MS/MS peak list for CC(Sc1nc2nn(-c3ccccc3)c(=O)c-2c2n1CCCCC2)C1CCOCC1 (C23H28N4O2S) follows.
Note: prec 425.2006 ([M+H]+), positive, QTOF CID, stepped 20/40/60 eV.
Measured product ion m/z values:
INTENSE [>30%]:
313.1125 425.2016
MODERATE [5-30%]:
95.0858 113.0966 257.0498 258.0566 271.0653 315.1104
FAINT [<5%]:
69.0699 96.0829 198.0673 259.0618
